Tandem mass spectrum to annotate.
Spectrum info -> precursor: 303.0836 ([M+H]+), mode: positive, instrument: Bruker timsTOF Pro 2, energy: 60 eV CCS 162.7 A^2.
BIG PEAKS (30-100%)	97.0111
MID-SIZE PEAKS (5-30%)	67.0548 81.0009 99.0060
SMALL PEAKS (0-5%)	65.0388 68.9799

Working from [M+H]+: M = 303.0836 - 1.0073 = 302.0763 Da.
Of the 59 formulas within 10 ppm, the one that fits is C12H18N2O3S2 (+1.5 ppm, RDBE 5).
Fragments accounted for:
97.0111 C5H5S+, loss of C7H14N2O3S
81.0009 CH5O2S+, loss of C11H14N2OS
67.0548 C5H7+, loss of C7H12N2O3S2
65.0388 C5H5+, loss of C7H14N2O3S2
Candidate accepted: CS(=O)(=O)CC1(CNC(=O)NCc2cccs2)CC1, C12H18N2O3S2.
Isomers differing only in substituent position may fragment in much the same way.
